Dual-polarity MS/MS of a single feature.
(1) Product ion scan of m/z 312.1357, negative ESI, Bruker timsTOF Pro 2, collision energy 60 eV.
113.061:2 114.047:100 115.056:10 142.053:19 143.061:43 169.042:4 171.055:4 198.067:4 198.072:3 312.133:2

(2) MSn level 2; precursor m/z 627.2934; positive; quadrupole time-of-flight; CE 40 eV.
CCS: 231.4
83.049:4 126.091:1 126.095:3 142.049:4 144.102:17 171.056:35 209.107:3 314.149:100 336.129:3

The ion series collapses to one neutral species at 313.1430 from 312.1357 as [M-H]-; 313.1431 from 627.2934 as [2M+H]+.
{"formula": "C17H19N3O3", "fragments": "from the [M-H]- precursor, 198.067 C11H8N3O-; 169.042 C10H5N2O-; 143.061 C9H7N2-; 142.053 C6H8NO3-", "smiles": "O=C(c1c[nH]nc1-c1ccccc1)N1CCOC2(CCOC2)C1"}
